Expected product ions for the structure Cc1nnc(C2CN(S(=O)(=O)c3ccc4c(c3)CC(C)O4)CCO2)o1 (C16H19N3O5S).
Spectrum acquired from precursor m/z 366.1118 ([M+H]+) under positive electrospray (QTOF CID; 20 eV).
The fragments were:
m/z 133.065 intensidad 6
m/z 149.060 intensidad 5
m/z 168.077 intensidad 8
m/z 197.027 intensidad 94
m/z 232.039 intensidad 6
m/z 366.112 intensidad 100
